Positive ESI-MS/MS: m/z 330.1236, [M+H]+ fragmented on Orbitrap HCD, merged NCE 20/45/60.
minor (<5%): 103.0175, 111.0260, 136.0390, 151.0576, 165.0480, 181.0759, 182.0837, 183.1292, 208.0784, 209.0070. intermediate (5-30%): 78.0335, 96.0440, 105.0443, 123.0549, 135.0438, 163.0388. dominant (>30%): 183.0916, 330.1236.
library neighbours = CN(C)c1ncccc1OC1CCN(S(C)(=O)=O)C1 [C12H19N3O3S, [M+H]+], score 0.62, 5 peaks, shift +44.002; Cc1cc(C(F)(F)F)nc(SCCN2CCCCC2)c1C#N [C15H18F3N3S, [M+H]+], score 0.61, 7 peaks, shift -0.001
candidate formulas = C12H16F5N3O2 (+0.2 ppm), C20H15N3O2 (-0.3 ppm), C13H25Cl2NO4 (+0.8 ppm), C10H13F2N9O2 (+0.9 ppm), C9H17F2N5O6 (+5.0 ppm); 30 CHNOPSFCl formulas within 5 ppm
formula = C20H15N3O2
precursor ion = C20H16N3O2+
fragments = 136.0390 C7H6NO2+; 96.0440 C5H6NO+; 78.0335 C5H4N+
smiles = c1ccc(-c2nc3ccccn3c2Nc2ccc3c(c2)OCO3)cc1
name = N-(1,3-benzodioxol-5-yl)-2-phenylimidazo[1,2-a]pyridin-3-amine
